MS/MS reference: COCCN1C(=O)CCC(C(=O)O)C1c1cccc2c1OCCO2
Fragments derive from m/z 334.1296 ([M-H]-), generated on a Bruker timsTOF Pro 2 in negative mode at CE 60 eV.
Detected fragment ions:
strong (>30%): 122.037 161.061 143.050 135.045 163.077
medium (5-30%): 92.027 91.018 121.030 148.054 109.029 146.037 147.046 159.045 133.065 189.055 110.061
CCS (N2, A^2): 181.7
